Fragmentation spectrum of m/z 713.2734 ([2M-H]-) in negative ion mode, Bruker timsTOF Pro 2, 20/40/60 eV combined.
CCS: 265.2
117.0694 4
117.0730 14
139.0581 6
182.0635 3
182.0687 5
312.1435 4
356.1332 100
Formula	C20H23NO3S
Fragments	356.1332 C20H22NO3S-; 139.0581 C8H11S-; 117.0694 C9H9-
Smiles	CCCc1cc(C(=O)N2CC(C(=O)O)C(c3ccccc3)C2)sc1C
